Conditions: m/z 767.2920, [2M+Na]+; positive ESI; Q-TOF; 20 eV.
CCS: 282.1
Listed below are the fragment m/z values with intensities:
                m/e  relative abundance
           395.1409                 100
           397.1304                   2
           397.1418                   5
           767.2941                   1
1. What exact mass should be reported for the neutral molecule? 372.1508
2. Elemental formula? C20H24N2O3S
